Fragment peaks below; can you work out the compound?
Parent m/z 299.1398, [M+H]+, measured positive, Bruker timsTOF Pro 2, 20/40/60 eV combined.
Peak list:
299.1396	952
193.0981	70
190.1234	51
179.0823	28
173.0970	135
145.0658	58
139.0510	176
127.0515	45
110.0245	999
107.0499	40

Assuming [M+H]+, subtracting the adduct gives 299.1398 - 1.0073 = 298.1325 Da for the neutral.
Candidates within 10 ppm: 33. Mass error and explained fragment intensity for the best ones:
C14H19FN2O4 -1.2 ppm, 100%
C17H18N2O3 +2.6 ppm, 100%
C11H19N6O2P +6.1 ppm, 100%
Equal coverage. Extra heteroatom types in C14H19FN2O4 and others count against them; C17H18N2O3 stands (+2.6 ppm, RDBE 10).
Given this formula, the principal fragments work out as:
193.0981 C10H13N2O2+, loss of C7H6O
190.1234 C12H16NO+, loss of C5H3NO2
173.0970 C12H13O+, loss of C5H6N2O2
145.0658 C10H9O+, loss of C7H10N2O2
139.0510 C6H7N2O2+, loss of C11H12O
127.0515 C5H7N2O2+, loss of C12H12O
110.0245 C5H4NO2+, loss of C12H15NO
107.0499 C7H7O+, loss of C10H12N2O2
Spectrum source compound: Cc1ocnc1C(=O)N1CCC2(CCc3ccccc3O2)C1, C17H18N2O3.
